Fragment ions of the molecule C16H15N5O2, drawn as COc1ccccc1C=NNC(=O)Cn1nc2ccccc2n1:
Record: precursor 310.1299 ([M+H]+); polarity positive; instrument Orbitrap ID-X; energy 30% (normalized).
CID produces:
191.0818 100
163.0867 88
134.0601 31
149.0710 19
136.0758 15
120.0557 14
107.0491 14
121.0648 13
